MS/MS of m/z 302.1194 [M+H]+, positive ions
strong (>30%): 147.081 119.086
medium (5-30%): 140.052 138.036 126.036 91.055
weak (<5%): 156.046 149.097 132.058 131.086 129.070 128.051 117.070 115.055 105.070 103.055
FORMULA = C17H16FNO3
FRAGMENTS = 140.052 C7H7FNO+, 138.036 C7H5FNO+, 126.036 C6H5FNO+, 117.070 C9H9+
RDBE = 10
SMILES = Cc1cc2c(cc1C)C(C(=O)Nc1ccc(O)cc1F)CO2
INSTRUMENT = Bruker timsTOF Pro 2
COLLISION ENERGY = 40 eV
CCS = 171.4
